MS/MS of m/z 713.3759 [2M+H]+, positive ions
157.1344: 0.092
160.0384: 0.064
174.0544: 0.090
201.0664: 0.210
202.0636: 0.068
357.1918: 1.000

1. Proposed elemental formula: C19H24N4O3
2. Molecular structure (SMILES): C1CN(C2CCOC2)CCN1C(=O)c1ccccc1Oc1cnn(C)c1
3. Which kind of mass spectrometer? Bruker timsTOF Pro 2
4. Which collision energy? stepped 20/40/60 eV
5. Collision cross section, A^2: 263.2
